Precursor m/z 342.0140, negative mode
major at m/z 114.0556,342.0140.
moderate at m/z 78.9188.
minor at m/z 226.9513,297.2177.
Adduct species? [M-H]-
Neutral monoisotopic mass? 343.0219
Give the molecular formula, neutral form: C14H15BrFNO3
Fragment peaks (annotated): 226.9513 C9H5BrFO-; 114.0556 C5H8NO2-; 78.9188 Br-
So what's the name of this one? (2R)-1-[3-(4-bromo-2-fluorophenyl)propanoyl]pyrrolidine-2-carboxylic acid
Write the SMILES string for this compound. O=C(O)C1CCCN1C(=O)CCc1ccc(Br)cc1F
Instrument: Bruker timsTOF Pro 2
Collision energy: stepped 20/40/60 eV
CCS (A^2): 170.3
